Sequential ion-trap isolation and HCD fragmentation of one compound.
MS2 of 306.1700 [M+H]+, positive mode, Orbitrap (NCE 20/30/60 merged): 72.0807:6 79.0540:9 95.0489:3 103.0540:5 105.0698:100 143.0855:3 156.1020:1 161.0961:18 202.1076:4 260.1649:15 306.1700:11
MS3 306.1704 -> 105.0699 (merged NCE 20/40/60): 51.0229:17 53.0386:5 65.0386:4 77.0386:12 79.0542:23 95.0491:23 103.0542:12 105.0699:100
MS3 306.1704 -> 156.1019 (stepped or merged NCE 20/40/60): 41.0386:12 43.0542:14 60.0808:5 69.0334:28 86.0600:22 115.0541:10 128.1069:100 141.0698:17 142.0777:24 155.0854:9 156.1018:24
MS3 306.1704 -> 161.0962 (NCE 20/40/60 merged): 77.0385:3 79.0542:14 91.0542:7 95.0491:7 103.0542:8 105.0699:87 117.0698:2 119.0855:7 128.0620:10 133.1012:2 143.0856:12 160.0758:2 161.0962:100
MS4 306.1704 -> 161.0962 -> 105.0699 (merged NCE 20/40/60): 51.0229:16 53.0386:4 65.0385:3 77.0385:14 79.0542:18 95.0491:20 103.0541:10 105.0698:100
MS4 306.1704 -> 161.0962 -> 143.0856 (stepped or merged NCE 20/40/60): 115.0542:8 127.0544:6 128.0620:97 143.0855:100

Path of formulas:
C17H24NO4+ -(C9H15NO4)-> C8H9+
C17H24NO4+ -(C9H10O2)-> C8H14NO2+
C17H24NO4+ -(C6H11NO3)-> C11H13O+ -(C3H4O)-> C8H9+
C17H24NO4+ -(C6H11NO3)-> C11H13O+ -(H2O)-> C11H11+
Q: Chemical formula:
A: C17H23NO4
Q: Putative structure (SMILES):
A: CCCN(Cc1ccc(C)cc1)C(=O)C1CCC(C(=O)O)O1
